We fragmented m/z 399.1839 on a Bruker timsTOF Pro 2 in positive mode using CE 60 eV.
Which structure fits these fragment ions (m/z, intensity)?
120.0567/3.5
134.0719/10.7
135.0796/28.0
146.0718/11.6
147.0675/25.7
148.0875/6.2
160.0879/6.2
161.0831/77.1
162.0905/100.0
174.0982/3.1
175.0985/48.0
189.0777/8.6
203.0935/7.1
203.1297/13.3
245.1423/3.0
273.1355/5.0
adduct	[M+H]+
formula	C21H23FN4O3
smiles	Cc1c(C)n(CC2CCCO2)c2ncnc(NC(=O)COc3ccccc3F)c12
